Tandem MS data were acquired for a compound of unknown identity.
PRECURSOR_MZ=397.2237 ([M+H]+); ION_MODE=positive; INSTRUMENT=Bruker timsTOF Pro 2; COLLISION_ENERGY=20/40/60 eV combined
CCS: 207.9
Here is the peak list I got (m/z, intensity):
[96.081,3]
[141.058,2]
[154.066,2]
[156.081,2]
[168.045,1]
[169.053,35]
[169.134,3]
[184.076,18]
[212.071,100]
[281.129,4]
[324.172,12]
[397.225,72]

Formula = C22H28N4O3
Smiles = COc1ccc(C(=O)NC2CCN(CC(=O)N(C)C)CC2)cc1-c1ccccn1
Name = N-{1-[(dimethylcarbamoyl)methyl]piperidin-4-yl}-4-methoxy-3-(pyridin-2-yl)benzamide
